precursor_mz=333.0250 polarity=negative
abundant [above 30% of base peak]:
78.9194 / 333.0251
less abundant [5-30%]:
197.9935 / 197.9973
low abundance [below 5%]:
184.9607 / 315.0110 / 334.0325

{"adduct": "[M-H]-", "neutral_mass": "334.0317", "formula": "C15H15BrN2O2", "fragments": "315.0110 C15H12BrN2O-, 197.9935 C8H9BrN-, 78.9194 Br-", "smiles": "Cc1ccc(C(=O)N(C)c2ccc(Br)c(C)c2)c(=O)[nH]1", "instrument": "Bruker timsTOF Pro 2", "collision_energy": "20/40/60 eV combined", "ccs": "171.3"}
